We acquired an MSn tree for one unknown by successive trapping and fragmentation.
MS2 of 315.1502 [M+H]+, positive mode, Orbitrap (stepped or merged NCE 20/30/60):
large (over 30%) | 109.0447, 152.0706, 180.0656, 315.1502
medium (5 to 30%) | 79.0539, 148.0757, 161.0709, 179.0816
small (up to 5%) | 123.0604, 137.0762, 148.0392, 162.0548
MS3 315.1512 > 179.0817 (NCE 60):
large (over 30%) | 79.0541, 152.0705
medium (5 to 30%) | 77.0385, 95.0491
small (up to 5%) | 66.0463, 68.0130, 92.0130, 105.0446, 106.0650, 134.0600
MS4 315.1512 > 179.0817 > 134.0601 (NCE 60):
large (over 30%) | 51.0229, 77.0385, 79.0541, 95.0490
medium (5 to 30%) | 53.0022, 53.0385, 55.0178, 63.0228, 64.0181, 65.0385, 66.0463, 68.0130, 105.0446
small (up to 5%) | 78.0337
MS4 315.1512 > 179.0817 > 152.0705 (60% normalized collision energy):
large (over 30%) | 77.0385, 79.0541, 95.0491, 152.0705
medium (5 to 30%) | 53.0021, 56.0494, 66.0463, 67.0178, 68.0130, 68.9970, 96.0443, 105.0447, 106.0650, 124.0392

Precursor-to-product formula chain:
C18H20FN2O2+ -(C9H9F)-> C9H11N2O2+ -(CH3NO)-> C8H8NO+
C18H20FN2O2+ -(C9H9F)-> C9H11N2O2+ -(CHN)-> C8H10NO2+
1. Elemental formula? C18H19FN2O2
2. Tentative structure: CC(Cc1ccccc1F)NC(=O)c1cc2c(cn1)OCCC2
